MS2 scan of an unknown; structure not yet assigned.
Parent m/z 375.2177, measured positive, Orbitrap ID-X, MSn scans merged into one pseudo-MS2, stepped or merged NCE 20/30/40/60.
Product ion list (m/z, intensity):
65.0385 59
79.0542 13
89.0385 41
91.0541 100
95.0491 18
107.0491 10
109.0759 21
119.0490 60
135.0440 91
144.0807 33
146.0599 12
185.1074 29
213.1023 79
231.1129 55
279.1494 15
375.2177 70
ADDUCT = [M+H]+
FORMULA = C23H26N4O
SMILES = Cc1cc(C)n(Cc2cccc(C(=O)N3CC(N)C(c4ccccc4)C3)c2)n1
NAME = (3S,4R)-1-{3-[(3,5-dimethyl-1H-pyrazol-1-yl)methyl]benzoyl}-4-phenylpyrrolidin-3-amine
